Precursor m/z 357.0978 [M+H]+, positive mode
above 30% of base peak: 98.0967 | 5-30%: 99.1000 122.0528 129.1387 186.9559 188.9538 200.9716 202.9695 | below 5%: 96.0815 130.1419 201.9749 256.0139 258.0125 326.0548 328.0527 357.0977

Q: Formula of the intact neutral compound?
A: C16H22BrFN2O
Q: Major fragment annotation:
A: 200.9716 C8H7BrF+; 129.1387 C7H17N2+; 98.0967 C6H12N+
Q: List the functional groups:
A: amide, secondary amine, benzene ring, piperidine, aryl fluoride, aryl bromide
Q: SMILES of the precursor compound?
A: CNCC1CCCN(C(=O)CCc2ccc(Br)cc2F)C1
Q: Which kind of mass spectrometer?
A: Bruker timsTOF Pro 2
Q: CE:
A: 40 eV
Q: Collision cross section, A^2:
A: 167.9
